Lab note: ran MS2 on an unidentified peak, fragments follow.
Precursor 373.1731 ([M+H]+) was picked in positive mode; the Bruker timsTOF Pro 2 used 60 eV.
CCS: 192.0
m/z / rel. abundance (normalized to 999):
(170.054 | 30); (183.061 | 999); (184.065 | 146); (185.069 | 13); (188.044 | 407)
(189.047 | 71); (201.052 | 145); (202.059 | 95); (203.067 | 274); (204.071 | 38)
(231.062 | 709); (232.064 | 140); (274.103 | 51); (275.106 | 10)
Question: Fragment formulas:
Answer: 231.062 C14H9F2O+; 203.067 C13H9F2+; 201.052 C13H7F2+; 188.044 C12H6F2+; 183.061 C13H8F+
Question: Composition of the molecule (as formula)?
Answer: C21H22F2N2O2
Question: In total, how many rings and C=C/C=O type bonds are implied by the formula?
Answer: 11
Question: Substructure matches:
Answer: amide; lactam; benzene ring; piperazine; aryl fluoride
Question: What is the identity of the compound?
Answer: 4-{2,4'-difluoro-2'-methyl-[1,1'-biphenyl]-4-carbonyl}-3-(propan-2-yl)piperazin-2-one
Question: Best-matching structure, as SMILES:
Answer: Cc1cc(F)ccc1-c1ccc(C(=O)N2CCNC(=O)C2C(C)C)cc1F
